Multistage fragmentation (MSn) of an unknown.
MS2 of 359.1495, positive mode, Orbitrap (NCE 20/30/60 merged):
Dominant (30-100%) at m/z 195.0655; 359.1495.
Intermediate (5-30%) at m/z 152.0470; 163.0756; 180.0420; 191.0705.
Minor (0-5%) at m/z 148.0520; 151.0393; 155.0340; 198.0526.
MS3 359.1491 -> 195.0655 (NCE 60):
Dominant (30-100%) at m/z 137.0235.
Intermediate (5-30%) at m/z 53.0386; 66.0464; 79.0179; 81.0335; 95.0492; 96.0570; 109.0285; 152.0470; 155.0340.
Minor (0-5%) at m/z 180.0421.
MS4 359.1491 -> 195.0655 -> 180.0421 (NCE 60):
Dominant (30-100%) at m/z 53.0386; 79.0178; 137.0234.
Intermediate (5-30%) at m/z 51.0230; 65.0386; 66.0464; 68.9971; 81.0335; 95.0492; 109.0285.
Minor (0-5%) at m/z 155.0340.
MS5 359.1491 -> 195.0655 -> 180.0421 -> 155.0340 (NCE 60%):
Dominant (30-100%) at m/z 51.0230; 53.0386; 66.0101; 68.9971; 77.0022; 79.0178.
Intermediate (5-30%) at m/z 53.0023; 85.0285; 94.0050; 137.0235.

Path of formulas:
C20H23O6+ -(C10H12O2)-> C10H11O4+ -(CH3)-> C9H8O4+ -(C2H)-> C7H7O4+
adduct: [M+H]+
formula: C20H22O6
smiles: COc1cc(OC)c(C(=O)C=Cc2ccc(OC)c(OC)c2)c(OC)c1
name: 3,4,2',4',6'-PENTAMETHOXYCHALCONE
